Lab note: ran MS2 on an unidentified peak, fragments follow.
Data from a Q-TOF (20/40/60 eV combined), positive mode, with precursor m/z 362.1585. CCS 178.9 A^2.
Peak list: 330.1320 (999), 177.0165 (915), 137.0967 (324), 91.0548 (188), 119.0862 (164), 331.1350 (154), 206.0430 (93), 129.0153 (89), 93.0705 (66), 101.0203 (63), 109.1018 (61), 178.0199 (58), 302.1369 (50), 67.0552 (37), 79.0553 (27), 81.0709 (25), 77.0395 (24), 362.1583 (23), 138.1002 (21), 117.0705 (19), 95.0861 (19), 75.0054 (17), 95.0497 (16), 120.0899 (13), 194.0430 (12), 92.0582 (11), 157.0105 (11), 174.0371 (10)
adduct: [M+H]+
formula: C17H22F3NO4
name: methyl 2-(cyclopentylmethyl)-3-{[2-methyl-4-(trifluoromethyl)furan-3-yl]formamido}propanoate
smiles: COC(=O)C(CNC(=O)c1c(C(F)(F)F)coc1C)CC1CCCC1
